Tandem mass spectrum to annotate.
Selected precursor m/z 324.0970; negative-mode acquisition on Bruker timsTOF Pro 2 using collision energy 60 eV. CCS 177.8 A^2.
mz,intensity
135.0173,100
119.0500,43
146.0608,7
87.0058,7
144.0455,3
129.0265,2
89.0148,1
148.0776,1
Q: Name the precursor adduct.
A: [M-H]-
Q: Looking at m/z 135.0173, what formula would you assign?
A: C4H2F3N2-
Q: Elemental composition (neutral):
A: C15H14F3N3O2
Q: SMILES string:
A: C(F)(F)(F)c1ccn(CC(=O)N2CCc3ccc(O)cc3C2)n1
